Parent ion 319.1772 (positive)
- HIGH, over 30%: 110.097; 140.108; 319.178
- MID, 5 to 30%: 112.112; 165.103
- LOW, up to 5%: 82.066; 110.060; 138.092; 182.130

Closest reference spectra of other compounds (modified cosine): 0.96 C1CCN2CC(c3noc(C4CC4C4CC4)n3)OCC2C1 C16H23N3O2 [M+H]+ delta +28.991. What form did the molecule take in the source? [M+H]+. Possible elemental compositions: C8H24ClFN8O2 (+1.4 ppm), C16H22N4O3 (+2.3 ppm), C12H26F3N2O2P (+4.8 ppm), C14H19FN8 (-5.5 ppm); 24 CHNOPSFCl formulas within 10 ppm. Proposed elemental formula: C16H22N4O3. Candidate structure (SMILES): Cc1noc(C)c1Cc1nc(C2CN3CCCCC3CO2)no1. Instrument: Bruker timsTOF Pro 2. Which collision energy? 20/40/60 eV combined. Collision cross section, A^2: 184.7.
